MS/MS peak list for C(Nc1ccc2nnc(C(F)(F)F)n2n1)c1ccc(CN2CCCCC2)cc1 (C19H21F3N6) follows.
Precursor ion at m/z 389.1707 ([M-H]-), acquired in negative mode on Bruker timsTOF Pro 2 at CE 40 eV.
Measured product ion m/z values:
{"moz": [389.1702, 362.1607, 335.1483, 278.0780, 251.0670, 187.0237, 174.0163, 160.0136, 159.0178, 108.0067, 88.0009], "relInt": [2, 7, 2, 2, 6, 100, 6, 8, 18, 3, 3], "ion": ["C19H20F3N6-", "C18H19F3N5-", "", "", "", "C6H2F3N4-", "", "", "", "", ""]}
